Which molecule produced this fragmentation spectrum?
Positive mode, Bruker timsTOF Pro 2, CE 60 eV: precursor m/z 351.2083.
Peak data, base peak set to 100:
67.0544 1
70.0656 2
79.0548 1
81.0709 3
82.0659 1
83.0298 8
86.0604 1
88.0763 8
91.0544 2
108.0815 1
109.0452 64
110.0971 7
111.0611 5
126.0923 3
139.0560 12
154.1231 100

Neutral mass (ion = [M+H]+): 351.2083 - 1.0073 = 350.2010 Da.
Of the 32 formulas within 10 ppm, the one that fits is C19H27FN2O3 (+1.3 ppm, RDBE 7).
Taking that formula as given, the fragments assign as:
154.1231 C9H16NO+, loss of C10H12FNO2
139.0560 C8H8FO+, loss of C11H20N2O2
111.0611 C7H8F+, loss of C12H20N2O3
110.0971 C7H12N+, loss of C12H16FNO3
109.0452 C7H6F+, loss of C12H22N2O3; fluorobenzyl
88.0763 C4H10NO+, loss of C15H18FNO2
83.0298 C5H4F+, loss of C14H24N2O3
Annotation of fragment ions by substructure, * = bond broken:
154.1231 *C1(N2CCOCC2)CCCC1
139.0560 *Cc1cc(F)ccc1OC
111.0611 *Cc1cc(F)ccc1*
109.0452 *Cc1cc(F)ccc1*
Pretty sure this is N-[(5-fluoro-2-methoxyphenyl)methyl]-2-[1-(morpholin-4-yl)cyclopentyl]acetamide, C19H27FN2O3, SMILES COc1ccc(F)cc1CNC(=O)CC1(N2CCOCC2)CCCC1.
